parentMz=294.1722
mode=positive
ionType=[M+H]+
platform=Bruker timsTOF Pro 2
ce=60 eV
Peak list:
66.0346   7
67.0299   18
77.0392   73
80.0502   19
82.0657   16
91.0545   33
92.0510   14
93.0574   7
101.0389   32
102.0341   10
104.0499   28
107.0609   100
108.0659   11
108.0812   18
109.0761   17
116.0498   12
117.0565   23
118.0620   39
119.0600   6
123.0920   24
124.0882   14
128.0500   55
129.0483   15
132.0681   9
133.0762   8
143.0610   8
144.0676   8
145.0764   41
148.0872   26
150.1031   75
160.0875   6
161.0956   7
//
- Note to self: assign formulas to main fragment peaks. 150.1031 C8H12N3+, 148.0872 C8H10N3+, 145.0764 C9H9N2+, 128.0500 C9H6N+, 107.0609 C6H7N2+, 104.0499 C7H6N+, 101.0389 C8H5+, 77.0392 C6H5+
- Formula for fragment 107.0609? C6H7N2+
- Identify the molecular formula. C17H19N5
- Substructures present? aniline nitrogen; nitrile; benzene ring; piperazine; pyrimidine
- Structure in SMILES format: Cc1cc(C)nc(N2CCN(c3ccccc3C#N)CC2)n1
